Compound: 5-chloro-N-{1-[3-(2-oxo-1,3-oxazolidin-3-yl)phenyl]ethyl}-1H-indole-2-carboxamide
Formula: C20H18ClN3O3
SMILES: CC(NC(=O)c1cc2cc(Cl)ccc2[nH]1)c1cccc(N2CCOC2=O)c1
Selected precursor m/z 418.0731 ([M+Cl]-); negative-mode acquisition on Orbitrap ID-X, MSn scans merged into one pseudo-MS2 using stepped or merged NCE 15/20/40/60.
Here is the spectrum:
MZ: 114.0350 118.0663 149.0038 150.0117 382.0963 418.0732
intensity: 0.09 0.03 0.03 1.00 0.81 0.04
ion: [C8H4N-] [C8H8N-] [C8H4ClN-] [C8H5ClN-] [C20H17ClN3O3-] -
